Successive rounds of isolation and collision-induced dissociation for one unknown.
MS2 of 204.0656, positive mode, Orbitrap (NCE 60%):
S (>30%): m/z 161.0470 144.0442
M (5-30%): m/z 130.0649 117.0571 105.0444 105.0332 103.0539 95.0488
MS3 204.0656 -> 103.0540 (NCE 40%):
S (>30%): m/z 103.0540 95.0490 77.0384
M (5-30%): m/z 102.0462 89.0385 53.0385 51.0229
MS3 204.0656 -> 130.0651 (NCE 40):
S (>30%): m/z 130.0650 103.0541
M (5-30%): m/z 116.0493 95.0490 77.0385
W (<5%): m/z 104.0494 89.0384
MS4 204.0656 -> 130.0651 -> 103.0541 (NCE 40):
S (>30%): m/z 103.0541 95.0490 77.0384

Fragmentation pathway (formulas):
C11H10NO3+ -(C2H2O3)-> C9H8N+ -(CHN)-> C8H7+
1. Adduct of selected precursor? [M+H]+
2. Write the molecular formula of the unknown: C11H9NO3
3. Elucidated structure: O=C(O)Cc1cc(-c2ccccc2)on1
